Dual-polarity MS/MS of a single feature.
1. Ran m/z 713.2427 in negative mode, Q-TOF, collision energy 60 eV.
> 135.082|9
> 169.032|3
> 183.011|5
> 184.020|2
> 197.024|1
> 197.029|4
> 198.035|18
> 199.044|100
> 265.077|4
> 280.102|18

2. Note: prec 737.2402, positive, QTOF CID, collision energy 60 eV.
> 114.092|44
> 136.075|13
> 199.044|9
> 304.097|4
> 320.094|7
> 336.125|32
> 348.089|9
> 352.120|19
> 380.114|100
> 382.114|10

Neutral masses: 357.1250 from 713.2427 as [2M-H]-, 357.1255 from 737.2402 as [2M+Na]+.
Provide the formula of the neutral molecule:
C16H23NO6S
Fragment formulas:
from the [2M+Na]+ precursor, 380.114 C16H23NNaO6S+; 352.120 C15H23NNaO5S+; 336.125 C15H23NNaO4S+; 199.044 C9H11O3S+; 114.092 C6H12NO+
Candidate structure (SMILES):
COCC1(C(=O)O)CCCN1S(=O)(=O)c1ccc(OC)c(C)c1C
